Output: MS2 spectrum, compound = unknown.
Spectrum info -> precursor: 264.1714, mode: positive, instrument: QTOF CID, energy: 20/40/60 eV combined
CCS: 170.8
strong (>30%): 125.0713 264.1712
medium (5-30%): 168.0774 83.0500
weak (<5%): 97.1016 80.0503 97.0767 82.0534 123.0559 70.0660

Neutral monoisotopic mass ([M+H]+): 264.1714 - 1.0073 = 263.1641 Da
8 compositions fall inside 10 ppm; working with C14H21N3O2 (+2.8 ppm; RDBE 6).
My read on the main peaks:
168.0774 C7H10N3O2+, loss of C7H12
125.0713 C6H9N2O+, loss of C8H13NO
97.1016 C7H13+, loss of C7H9N3O2
83.0500 C5H7O+, loss of C9H15N3O
80.0503 C5H6N+, loss of C9H16N2O2
Fragments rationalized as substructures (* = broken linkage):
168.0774 *NC(=O)c1nnc(C2(C)CC2)o1
125.0713 *c1nnc(C2(C)CC2)o1
97.1016 *CC1(C)CCCC1
Correct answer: CC1(CNC(=O)c2nnc(C3(C)CC3)o2)CCCC1 with formula C14H21N3O2
